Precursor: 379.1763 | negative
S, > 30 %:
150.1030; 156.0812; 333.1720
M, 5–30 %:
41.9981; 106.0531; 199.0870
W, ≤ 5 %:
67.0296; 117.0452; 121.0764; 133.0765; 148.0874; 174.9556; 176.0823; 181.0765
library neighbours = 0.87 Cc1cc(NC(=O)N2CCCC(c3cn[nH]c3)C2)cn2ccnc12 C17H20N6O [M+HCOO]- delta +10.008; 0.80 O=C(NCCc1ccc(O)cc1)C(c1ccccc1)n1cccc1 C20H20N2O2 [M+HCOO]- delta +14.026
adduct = [M+HCOO]-
formula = C20H22N4O
neutral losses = CH2O2 (formic acid from the adduct) to 333.1720
diagnostic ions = 41.9981 = cyanate
groups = amide; benzene ring; piperidine; imidazole
smiles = O=C(c1ccc(Cc2ccccc2)[nH]1)N1CCCCC1c1ncc[nH]1
instrument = Orbitrap ID-X
collision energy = NCE 15/20/60 merged
